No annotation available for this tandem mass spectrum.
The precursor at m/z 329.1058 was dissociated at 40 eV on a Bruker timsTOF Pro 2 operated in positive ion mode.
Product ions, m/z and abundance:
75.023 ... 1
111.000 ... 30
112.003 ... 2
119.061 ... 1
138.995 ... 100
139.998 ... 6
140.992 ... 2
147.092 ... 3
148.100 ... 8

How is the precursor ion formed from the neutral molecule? [M+H]+
Identify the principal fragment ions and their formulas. 148.100 C9H12N2+, 138.995 C7H4ClO+, 111.000 C6H4Cl+
Mass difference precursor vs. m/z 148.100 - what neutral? C9H6ClO2
Formula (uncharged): C18H17ClN2O2
Which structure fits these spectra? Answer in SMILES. CC(=O)N1CCCN(C(=O)c2cccc(Cl)c2)c2ccccc21
